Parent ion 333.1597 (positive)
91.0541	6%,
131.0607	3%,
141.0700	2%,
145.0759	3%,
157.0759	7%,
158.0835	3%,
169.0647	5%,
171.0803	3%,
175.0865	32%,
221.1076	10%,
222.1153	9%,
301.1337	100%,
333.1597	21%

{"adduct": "[M+H]+", "neutral_mass": "332.1525", "formula": "C21H20N2O2", "precursor_ion": "C21H21N2O2+", "fragments": "301.1337 C20H17N2O+, 175.0865 C10H11N2O+, 157.0759 C10H9N2+", "neutral_losses": "CH4O (methanol) to 301.1337", "smiles": "COCc1nc2ccccc2n1CCOc1cccc2ccccc12", "instrument": "Orbitrap ID-X", "collision_energy": "NCE 30%"}
